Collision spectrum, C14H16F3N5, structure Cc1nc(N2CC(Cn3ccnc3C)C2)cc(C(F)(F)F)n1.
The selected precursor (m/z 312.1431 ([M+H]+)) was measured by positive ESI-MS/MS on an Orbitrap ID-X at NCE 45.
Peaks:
high (30-100%): 123.0913 [C7H11N2+] 230.0898 [C10H11F3N3+]
mid (5-30%): 41.0384 [C3H5+] 82.0647 83.0600 [C4H7N2+] 94.0646 [C6H8N+] 95.0600 [C5H7N2+] 122.0597 135.0915 [C8H11N2+] 161.0318 [C6H4F3N2+] 190.0581 [C7H7F3N3+] 312.1430 [C14H17F3N5+]
